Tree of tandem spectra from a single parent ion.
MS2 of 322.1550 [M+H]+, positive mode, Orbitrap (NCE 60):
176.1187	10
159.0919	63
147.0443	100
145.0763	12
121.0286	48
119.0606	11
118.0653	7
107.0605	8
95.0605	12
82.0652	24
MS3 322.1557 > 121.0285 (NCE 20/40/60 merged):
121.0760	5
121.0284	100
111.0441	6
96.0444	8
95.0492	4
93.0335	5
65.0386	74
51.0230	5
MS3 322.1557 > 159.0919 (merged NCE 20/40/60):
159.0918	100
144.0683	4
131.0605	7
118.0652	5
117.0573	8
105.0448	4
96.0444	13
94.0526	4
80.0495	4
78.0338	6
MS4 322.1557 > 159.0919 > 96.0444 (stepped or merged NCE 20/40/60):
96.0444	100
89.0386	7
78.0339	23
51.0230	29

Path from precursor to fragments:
C19H20N3O2+ -(C12H15N3)-> C7H5O2+
C19H20N3O2+ -(C9H9NO2)-> C10H11N2+
So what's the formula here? C19H19N3O2. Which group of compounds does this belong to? Piperazines. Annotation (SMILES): O=C(C=CN1CC2CC1CN2c1ccccn1)c1ccccc1O. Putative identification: 1-(2-hydroxyphenyl)-3-[5-(pyridin-2-yl)-2,5-diazabicyclo[2.2.1]heptan-2-yl]prop-2-en-1-one.
